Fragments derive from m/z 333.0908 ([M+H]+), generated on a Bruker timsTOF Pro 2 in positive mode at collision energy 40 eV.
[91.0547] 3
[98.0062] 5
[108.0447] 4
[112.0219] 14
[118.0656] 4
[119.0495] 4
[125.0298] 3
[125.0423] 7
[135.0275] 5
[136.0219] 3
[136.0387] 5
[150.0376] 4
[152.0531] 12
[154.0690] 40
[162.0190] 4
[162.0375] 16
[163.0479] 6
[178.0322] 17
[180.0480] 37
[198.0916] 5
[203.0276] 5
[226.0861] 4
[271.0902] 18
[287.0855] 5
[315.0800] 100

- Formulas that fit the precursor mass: C16H16N2O4S (+1.3 ppm), C11H11F3N6O3 (-2.9 ppm), C19H15F3S (-3.4 ppm), C11H17ClN6O2S (+3.9 ppm); 86 CHNOPSFCl formulas within 10 ppm
- Formula: C16H16N2O4S
- Assign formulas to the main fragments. 315.0800 C16H15N2O3S+, 180.0480 C9H10NOS+, 154.0690 C8H12NS+
- RDB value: 10
- What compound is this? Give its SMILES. O=C(O)c1cc(NC(=O)c2scnc2C2CCCC2)ccc1O
